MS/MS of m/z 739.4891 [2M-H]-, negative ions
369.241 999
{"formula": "C20H30N6O", "fragments": "369.241 C20H29N6O-", "instrument": "Bruker timsTOF Pro 2", "collision_energy": "20 eV", "ccs": "285.3"}
